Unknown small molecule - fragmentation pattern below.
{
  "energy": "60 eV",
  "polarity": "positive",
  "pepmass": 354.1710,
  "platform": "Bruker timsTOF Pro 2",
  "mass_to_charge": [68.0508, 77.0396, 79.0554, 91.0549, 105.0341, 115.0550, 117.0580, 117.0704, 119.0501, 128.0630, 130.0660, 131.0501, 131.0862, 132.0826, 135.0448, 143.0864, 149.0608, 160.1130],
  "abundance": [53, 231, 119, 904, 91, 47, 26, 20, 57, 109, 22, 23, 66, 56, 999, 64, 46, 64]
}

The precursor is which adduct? [M+H]+. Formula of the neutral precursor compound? C21H23NO4. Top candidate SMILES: O=C(CCc1cccc2c1OCO2)N1CCC(CO)(c2ccccc2)C1.
